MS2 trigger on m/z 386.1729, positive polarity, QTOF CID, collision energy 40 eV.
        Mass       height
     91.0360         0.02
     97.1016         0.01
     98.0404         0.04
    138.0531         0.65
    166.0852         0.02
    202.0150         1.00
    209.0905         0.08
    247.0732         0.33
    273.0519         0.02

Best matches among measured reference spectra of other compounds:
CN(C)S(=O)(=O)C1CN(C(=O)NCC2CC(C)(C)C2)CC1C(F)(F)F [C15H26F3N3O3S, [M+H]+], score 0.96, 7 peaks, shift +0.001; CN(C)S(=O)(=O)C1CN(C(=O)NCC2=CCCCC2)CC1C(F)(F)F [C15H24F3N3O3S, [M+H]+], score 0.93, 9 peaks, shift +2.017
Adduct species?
[M+H]+
Identify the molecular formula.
C15H26F3N3O3S
Molecular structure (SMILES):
CN(C)S(=O)(=O)C1CN(C(=O)NC2CCCCCC2)CC1C(F)(F)F
